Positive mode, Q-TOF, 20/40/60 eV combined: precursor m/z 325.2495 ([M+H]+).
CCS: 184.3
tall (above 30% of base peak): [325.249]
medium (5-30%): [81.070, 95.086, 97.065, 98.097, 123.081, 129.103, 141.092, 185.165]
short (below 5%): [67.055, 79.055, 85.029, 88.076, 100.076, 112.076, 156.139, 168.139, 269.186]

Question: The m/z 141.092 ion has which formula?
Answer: C8H13O2+
Question: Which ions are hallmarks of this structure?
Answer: 100.076 = methylene-morpholinium
Question: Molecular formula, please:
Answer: C18H32N2O3
Question: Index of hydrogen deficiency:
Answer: 4
Question: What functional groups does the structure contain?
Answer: amide; tertiary amine; morpholine; pyrrolidine
Question: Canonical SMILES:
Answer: CCC1CN(C(=O)CCC2CCCCO2)CC1N1CCOCC1
